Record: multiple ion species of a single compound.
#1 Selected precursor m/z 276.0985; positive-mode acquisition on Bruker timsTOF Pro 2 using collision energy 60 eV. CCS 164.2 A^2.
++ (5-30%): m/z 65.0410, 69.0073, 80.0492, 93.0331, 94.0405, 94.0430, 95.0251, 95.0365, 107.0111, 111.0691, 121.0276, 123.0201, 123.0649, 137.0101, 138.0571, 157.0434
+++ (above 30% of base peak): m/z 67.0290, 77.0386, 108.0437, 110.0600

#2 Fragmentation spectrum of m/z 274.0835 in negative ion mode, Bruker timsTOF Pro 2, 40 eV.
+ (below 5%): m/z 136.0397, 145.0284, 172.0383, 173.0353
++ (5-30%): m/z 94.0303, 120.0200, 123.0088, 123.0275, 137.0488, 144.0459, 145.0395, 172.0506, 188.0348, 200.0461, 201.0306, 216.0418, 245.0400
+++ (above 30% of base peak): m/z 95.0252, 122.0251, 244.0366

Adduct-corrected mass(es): 275.0912 from 276.0985 as [M+H]+; 275.0908 from 274.0835 as [M-H]-.
Formula	C13H13N3O4
Fragments	from the [M-H]- precursor, 244.0366 C11H6N3O4-; 216.0418 C10H6N3O3-; 200.0461 C10H6N3O2-; 137.0488 C7H7NO2-; 95.0252 C4H3N2O-
Smiles	COc1ccc(NC(=O)c2ccc(=O)[nH]n2)cc1OC
